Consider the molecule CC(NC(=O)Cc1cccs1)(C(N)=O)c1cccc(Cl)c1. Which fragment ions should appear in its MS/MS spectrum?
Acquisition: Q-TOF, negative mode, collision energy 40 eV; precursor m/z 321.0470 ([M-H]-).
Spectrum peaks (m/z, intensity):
mass_to_charge = [94.9950, 96.0044, 97.0121, 99.0250, 110.0085, 122.9916, 139.0090]
RelativeIntensity = [6, 36, 100, 2, 3, 24, 7]
CCS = 173.3
